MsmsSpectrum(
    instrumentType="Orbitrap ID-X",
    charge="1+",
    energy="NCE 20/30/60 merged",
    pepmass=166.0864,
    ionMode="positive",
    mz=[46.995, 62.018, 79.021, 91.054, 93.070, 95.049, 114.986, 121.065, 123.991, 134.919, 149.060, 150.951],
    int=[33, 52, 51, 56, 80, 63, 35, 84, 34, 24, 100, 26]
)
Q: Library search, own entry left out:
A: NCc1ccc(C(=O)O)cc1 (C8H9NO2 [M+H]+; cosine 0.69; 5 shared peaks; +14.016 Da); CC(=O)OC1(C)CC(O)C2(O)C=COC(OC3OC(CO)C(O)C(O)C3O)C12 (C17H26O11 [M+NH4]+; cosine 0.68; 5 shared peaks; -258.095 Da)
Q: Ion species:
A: [M+H]+
Q: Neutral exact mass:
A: 165.0790
Q: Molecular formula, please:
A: C9H11NO2
Q: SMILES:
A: NCc1ccccc1CC(=O)O
